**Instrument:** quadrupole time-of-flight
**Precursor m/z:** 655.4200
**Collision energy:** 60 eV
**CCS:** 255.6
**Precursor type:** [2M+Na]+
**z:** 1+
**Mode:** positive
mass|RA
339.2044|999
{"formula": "C19H28N2O2", "fragments": "339.2044 C19H28N2NaO2+", "rdbe": "7"}
